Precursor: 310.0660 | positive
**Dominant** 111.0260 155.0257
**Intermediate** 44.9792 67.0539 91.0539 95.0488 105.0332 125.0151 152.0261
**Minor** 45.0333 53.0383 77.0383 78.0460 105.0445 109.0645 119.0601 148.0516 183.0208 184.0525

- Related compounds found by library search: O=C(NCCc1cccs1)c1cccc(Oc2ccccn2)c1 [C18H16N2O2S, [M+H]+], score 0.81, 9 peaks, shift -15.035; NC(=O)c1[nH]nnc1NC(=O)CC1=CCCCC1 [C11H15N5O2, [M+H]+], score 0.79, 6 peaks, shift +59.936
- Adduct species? [M+H]+
- Which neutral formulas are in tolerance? C15H16ClNO2S (-1.0 ppm), C10H17Cl2N5S (+1.8 ppm), C16H8F5N (+3.3 ppm); 35 CHNOPSFCl formulas within 5 ppm
- Formula: C15H16ClNO2S
- What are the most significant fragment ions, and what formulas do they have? 155.0257 C8H8ClO+, 125.0151 C7H6Cl+, 111.0260 C6H7S+
- SMILES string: COC(=O)C(NCCc1cccs1)c1ccccc1Cl
- MS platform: Orbitrap ID-X
- CE: 60% (normalized)
